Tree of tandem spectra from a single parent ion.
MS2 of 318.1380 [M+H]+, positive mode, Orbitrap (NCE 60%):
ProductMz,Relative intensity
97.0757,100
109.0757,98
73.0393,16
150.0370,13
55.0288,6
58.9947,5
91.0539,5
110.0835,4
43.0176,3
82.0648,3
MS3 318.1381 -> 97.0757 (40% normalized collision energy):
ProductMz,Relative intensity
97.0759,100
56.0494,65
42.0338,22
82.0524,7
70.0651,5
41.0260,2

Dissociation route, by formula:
C15H20N5OS+ -(C10H11N3OS)-> C5H9N2+
Q: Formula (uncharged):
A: C15H19N5OS
Q: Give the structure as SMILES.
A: c1(C)cccc(NC(=S)NNC(=O)Cn2nc(C)cc2C)c1
